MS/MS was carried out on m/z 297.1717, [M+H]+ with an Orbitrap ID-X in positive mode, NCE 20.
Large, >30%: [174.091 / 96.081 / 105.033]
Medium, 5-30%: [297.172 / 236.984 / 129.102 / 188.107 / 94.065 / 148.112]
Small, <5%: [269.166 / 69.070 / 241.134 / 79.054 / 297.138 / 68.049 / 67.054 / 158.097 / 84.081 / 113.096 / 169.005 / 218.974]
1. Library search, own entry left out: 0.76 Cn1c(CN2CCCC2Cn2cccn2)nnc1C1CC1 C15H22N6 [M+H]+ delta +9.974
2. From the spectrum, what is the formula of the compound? C17H20N4O
3. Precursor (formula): C17H21N4O+
4. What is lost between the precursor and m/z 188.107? C5H7N3
5. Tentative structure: O=C(c1ccccc1)N1CCC(Cn2cc(C3CC3)nn2)C1
